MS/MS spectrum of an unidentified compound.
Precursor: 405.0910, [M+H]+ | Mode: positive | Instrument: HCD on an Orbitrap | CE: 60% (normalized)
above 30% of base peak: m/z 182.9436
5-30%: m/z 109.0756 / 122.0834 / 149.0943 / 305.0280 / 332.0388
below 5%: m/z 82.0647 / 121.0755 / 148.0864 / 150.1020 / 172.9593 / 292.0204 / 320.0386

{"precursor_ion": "C18H22BrN4O2+", "fragments": "332.0388 C15H15BrN3O+; 182.9436 C7H4BrO+; 149.0943 C8H11N3+; 122.0834 C7H10N2+; 109.0756 C6H9N2+", "formula": "C18H21BrN4O2", "rdbe": "10", "groups": "amide, benzene ring, imidazole, aryl bromide", "smiles": "CCC(=O)NCc1nc2c(n1C)CN(C(=O)c1cccc(Br)c1)CC2", "name": "N-{[5-(3-BROMOBENZOYL)-3-METHYL-3H,4H,5H,6H,7H-IMIDAZO[4,5-C]PYRIDIN-2-YL]METHYL}PROPANAMIDE"}
